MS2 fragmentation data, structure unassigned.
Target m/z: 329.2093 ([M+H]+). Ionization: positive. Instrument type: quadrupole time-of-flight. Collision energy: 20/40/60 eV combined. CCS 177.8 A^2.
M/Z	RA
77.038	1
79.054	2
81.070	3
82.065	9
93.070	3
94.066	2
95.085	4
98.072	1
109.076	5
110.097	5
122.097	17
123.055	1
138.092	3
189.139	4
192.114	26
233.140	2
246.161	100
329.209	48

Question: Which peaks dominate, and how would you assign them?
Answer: 246.161 C14H20N3O+; 192.114 C10H14N3O+; 189.139 C12H17N2+; 122.097 C8H12N+; 110.097 C7H12N+; 109.076 C6H9N2+; 95.085 C7H11+
Question: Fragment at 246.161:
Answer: C14H20N3O+
Question: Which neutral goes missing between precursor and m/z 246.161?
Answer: C3H5N3
Question: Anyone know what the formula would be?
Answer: C17H24N6O
Question: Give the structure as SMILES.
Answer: Cn1ncnc1CN1CC2CCCC2(c2nc(CC3CC3)no2)C1
